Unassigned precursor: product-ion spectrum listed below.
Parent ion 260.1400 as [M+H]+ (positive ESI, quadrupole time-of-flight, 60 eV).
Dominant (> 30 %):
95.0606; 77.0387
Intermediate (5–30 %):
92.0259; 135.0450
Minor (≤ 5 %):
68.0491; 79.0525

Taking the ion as [M+H]+, the neutral mass is 260.1400 - 1.0073 = 259.1327 Da.
Formula: C14H17N3O2, +2.5 ppm, RDBE 8 (one of 12 candidates at 10 ppm).
Interpreting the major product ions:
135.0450 C8H7O2+, loss of C6H11N3; methylenedioxybenzyl or methoxybenzoyl
95.0606 C5H7N2+, loss of C9H11NO2
77.0387 C6H5+, loss of C8H13N3O2; phenyl
Fragment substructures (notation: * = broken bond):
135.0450 *C(=O)c1ccccc1OC
95.0606 *Cc1cnn(C)c1
77.0387 *c1ccccc1*
These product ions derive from COc1ccccc1C(=O)N(C)Cc1cnn(C)c1, molecular formula C14H17N3O2.
